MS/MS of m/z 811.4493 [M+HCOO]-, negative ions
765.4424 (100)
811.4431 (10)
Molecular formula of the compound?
C41H66O13
Main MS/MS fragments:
765.4424 C41H65O13-
Compound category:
Lipids and lipid-like molecules > Prenol lipids
Translate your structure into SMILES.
CC1CCC2(C(=O)O)CCC3(C)C(=CCC4C5(C)CCC(OC6OCC(O)C(O)C6OC6OC(CO)C(O)C(O)C6O)C(C)(C)C5CCC43C)C2C1(C)O
Compound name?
Ilexoside D
List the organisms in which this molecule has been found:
Ilex pubescens
Which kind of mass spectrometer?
Orbitrap ID-X
Collision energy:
NCE 15
